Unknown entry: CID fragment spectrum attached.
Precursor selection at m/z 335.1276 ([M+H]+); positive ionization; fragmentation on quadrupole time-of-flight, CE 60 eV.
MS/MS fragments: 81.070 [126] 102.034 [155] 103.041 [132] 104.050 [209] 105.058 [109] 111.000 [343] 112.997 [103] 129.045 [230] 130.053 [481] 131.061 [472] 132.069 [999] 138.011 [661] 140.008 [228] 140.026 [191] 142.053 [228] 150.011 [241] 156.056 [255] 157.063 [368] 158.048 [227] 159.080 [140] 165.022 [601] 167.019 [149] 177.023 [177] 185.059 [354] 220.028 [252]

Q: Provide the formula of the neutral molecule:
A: C16H19ClN4O2
Q: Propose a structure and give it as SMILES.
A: O=C(Nc1cnn(-c2ccccc2Cl)c1)NC1CCC(O)CC1
